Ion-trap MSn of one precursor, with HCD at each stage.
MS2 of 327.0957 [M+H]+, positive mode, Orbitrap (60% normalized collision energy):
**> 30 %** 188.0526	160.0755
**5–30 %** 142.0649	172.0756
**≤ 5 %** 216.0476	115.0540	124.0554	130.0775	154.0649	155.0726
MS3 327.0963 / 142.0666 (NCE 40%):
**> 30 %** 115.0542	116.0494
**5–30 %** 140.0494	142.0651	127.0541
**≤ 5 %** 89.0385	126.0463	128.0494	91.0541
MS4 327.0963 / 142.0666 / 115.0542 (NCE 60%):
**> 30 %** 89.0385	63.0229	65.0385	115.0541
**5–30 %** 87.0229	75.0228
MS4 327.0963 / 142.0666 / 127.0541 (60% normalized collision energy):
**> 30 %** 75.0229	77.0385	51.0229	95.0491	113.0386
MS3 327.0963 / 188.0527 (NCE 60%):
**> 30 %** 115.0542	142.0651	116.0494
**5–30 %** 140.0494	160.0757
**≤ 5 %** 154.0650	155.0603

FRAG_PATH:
C18H16FN2OS+, minus C7H6FNO gives C11H10NS+
Q: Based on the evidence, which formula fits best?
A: C18H15FN2OS
Q: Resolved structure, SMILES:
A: Cc1cc(SCC(=O)Nc2ccccc2F)nc2ccccc12
